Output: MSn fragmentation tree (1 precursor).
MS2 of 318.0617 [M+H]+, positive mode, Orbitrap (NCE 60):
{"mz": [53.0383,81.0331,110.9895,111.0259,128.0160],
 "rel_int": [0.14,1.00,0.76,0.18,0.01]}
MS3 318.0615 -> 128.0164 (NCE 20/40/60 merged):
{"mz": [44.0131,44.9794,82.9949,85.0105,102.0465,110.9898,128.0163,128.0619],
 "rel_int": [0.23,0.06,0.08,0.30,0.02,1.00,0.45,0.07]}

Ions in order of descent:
C16H16NO2S2+ -(C11H10OS)-> C5H6NOS+
{"formula": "C16H15NO2S2", "smiles": "O=C(c1cccs1)N(CCc1cccs1)Cc1ccoc1"}
